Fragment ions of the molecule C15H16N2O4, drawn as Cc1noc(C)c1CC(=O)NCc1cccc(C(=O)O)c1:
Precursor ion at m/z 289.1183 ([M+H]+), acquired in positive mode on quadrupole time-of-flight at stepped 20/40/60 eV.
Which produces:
# s (>30%)
135.0447 [C8H7O2+] 271.1084 [C15H15N2O3+]
# m (5-30%)
77.0386 [C6H5+] 79.0543 [C6H7+] 107.0498 [C7H7O+] 110.0606 [C6H8NO+] 144.0812 289.1189 [C15H17N2O4+]
# w (<5%)
68.0496 [C4H6N+] 89.0387 [C7H5+] 91.0544 [C7H7+] 129.0703 134.0608 [C8H8NO+] 156.0807
